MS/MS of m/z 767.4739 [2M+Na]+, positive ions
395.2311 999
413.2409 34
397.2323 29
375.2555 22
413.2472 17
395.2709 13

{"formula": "C22H32N2O3", "instrument": "Bruker timsTOF Pro 2", "collision_energy": "40 eV", "ccs": "283.3"}
